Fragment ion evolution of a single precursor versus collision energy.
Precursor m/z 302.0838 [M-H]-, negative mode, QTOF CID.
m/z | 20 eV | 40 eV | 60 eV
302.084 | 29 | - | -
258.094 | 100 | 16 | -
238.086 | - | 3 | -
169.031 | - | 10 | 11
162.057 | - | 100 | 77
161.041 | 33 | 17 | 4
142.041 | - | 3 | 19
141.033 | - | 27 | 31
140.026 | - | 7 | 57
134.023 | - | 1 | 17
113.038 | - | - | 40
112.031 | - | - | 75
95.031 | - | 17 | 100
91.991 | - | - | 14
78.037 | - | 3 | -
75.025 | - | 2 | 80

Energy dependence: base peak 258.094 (C15H13FNO2-) at low CE -> 95.031 (C6H4F-) at high CE.
Neutral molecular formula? C16H14FNO4. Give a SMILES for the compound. O=C(O)C1CCCN1C(=O)c1ccc(-c2ccccc2F)o1.
